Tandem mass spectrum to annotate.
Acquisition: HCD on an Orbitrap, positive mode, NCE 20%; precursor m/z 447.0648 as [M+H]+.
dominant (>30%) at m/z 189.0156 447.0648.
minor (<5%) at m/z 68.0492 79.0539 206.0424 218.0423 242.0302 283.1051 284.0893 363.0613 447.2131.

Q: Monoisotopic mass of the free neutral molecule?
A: 446.0582
Q: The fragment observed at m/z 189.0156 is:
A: C8H4F3O2+
Q: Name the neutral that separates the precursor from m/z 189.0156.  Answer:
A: C10H14N2O2S2
Q: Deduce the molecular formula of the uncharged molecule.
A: C18H17F3N2O4S2
Q: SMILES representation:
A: C1(NS(=O)(=O)c2cccs2)CC2CC1CN2C(=O)c1ccc(OC(F)(F)F)cc1
